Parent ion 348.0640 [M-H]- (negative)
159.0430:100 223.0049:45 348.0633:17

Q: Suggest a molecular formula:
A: C13H14F3N3O3S
Q: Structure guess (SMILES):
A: S(=O)(=O)(Cc1cccc(C(F)(F)F)c1)c1nnc(O)n1CCC
Q: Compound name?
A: 4-propyl-5-{[3-(trifluoromethyl)phenyl]methanesulfonyl}-4H-1,2,4-triazol-3-ol
Q: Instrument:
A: Bruker timsTOF Pro 2
Q: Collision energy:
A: stepped 20/40/60 eV
Q: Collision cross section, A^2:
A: 169.9
